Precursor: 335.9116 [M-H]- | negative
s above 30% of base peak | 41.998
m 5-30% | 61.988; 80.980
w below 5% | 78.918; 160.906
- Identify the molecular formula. C8H8BrN3O3S2
- Note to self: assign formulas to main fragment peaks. 80.980 C4HS-, 78.918 Br-
- Identify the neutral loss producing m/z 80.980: C4H6BrN3O3S
- Anything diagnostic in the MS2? 78.918 = bromide
- SMILES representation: Cc1noc(CNS(=O)(=O)c2ccc(Br)s2)n1
- Instrument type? Orbitrap ID-X
- CE: NCE 60
